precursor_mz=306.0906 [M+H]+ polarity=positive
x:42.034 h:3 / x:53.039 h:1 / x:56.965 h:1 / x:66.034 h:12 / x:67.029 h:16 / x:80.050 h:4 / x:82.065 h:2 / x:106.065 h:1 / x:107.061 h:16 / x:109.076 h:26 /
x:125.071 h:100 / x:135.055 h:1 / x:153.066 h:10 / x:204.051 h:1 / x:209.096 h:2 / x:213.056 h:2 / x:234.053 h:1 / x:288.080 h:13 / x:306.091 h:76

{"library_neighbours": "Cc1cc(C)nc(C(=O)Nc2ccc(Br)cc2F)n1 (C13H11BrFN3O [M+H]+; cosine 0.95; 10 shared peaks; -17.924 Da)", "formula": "C14H15N3O3S", "fragments": "288.080 C14H14N3O2S+; 109.076 C6H9N2+; 107.061 C6H7N2+", "smiles": "Cc1cc(C)nc(C(=O)Nc2ccc(S(C)(=O)=O)cc2)n1", "instrument": "Orbitrap ID-X", "collision_energy": "merged NCE 20/30/60"}
